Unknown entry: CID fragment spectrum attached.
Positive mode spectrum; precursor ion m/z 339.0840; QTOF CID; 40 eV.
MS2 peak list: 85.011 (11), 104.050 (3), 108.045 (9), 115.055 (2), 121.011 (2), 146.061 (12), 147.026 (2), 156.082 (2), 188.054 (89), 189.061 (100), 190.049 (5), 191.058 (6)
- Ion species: [M+H]+
- State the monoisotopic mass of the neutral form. 338.0759
- Report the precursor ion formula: C15H19N2O3S2+
- Annotate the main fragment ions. 189.061 C11H11NS+; 188.054 C11H10NS+
- Propose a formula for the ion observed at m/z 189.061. C11H11NS+
- Product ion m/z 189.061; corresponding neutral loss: C4H8NO3S
- Identify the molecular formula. C15H18N2O3S2
- What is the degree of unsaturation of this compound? 8
- Functional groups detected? amide, benzene ring, thiazole
- SMILES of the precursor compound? C(C(=O)N(C)C)S(=O)(=O)Cc1sc(-c2ccccc2)nc1C
